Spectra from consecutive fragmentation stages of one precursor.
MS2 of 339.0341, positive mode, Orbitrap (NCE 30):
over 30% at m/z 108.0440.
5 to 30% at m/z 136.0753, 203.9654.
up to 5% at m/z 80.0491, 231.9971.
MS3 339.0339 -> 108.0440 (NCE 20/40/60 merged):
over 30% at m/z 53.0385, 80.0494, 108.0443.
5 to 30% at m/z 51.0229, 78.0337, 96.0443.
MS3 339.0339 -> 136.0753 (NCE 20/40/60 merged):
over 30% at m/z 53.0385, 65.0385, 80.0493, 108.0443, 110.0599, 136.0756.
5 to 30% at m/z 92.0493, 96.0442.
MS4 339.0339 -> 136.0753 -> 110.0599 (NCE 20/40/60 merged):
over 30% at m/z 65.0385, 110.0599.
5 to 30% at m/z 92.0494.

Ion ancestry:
C14H16BrN2O3+ -(C8H10BrNO2)-> C6H6NO+
C14H16BrN2O3+ -(C6H6BrNO2)-> C8H10NO+ -(C2H2)-> C6H8NO+
1. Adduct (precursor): [M+H]+
2. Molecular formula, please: C14H15BrN2O3
3. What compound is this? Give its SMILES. CCOc1ncccc1CN(C)C(=O)c1ccc(Br)o1
4. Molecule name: 5-BROMO-N-[(2-ETHOXYPYRIDIN-3-YL)METHYL]-N-METHYLFURAN-2-CARBOXAMIDE
